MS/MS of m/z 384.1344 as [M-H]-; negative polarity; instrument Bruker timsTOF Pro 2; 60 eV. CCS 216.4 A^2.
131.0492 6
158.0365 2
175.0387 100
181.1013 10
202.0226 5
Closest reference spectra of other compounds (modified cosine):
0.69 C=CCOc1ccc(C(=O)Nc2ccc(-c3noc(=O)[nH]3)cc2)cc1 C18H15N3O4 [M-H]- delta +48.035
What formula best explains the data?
C23H19N3O3
Write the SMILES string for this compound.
c1cccc(C(C)(C(=O)Nc2cccc(-c3noc(=O)[nH]3)c2)c2ccccc2)c1
